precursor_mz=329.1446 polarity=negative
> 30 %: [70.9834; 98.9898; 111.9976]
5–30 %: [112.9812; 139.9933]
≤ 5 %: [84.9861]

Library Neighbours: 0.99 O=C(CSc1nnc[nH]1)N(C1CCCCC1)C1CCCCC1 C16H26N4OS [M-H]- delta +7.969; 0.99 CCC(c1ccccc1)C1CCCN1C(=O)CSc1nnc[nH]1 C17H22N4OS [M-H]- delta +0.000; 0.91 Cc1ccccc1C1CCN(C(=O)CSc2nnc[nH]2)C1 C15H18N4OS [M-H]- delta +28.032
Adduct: [M-H]-
Candidate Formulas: C17H22N4OS (+1.3 ppm), C11H25Cl2FN6 (+5.1 ppm), C11H24F2N4O3S (-5.6 ppm), C10H23FN4O7 (-9.7 ppm); 46 CHNOPSFCl formulas within 10 ppm
Formula: C17H22N4OS
Fragments: 139.9933 C4H2N3OS-; 111.9976 C3H2N3S-; 98.9898 C4H3OS-; 84.9861 C2HN2S-; 70.9834 C2HNS-
Smiles: Cc1ccc(CC2CCCN(C(=O)CSc3nnc[nH]3)C2)cc1
Instrument: Bruker timsTOF Pro 2
Collision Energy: 60 eV
Ccs: 180.2
